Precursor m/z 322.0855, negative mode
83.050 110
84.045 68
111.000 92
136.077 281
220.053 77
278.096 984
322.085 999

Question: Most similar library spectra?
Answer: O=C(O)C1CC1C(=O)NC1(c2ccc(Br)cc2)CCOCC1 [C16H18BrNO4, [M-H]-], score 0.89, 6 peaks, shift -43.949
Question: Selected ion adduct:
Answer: [M-H]-
Question: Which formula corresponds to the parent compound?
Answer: C16H18ClNO4
Question: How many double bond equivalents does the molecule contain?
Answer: 8
Question: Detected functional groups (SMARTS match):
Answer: carboxylic acid; amide; benzene ring; aryl chloride
Question: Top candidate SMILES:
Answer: O=C(NC1(c2ccc(Cl)cc2)CCOCC1)C1CC1C(=O)O
Question: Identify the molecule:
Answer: 2-{[4-(4-chlorophenyl)oxan-4-yl]carbamoyl}cyclopropane-1-carboxylic acid
Question: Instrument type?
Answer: Bruker timsTOF Pro 2
Question: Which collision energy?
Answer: stepped 20/40/60 eV
Question: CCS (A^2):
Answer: 185.2
